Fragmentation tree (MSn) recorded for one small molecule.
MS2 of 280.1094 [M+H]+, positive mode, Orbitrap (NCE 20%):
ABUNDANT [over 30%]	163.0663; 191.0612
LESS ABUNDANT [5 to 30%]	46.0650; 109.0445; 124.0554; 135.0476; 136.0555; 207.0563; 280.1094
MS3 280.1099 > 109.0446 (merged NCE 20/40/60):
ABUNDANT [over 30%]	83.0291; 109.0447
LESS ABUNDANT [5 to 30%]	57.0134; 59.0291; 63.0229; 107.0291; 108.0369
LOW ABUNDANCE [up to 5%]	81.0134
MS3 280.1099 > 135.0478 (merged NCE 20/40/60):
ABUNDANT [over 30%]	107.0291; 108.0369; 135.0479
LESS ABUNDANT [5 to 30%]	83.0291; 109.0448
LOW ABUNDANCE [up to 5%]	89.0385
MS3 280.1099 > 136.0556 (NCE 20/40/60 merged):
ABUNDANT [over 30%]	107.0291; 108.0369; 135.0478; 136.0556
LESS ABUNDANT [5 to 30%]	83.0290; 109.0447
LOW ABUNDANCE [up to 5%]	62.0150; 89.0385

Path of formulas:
C13H15FN3O3+ -(C6H9N3O3)-> C7H6F+
Formula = C13H14FN3O3
Smiles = CN(C)C(=O)Cn1c(Cc2ccc(F)cc2)noc1=O
